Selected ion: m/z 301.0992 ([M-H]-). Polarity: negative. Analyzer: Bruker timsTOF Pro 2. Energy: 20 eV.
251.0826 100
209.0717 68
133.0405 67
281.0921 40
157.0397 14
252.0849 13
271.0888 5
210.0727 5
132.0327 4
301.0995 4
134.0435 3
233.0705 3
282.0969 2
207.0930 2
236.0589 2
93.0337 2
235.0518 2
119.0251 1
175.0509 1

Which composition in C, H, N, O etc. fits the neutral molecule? C16H15FN2O3
Functional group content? amide; benzene ring; pyridine; aryl fluoride
Output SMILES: Cn1ccc(C(=O)NC2(c3ccccc3F)COC2)cc1=O
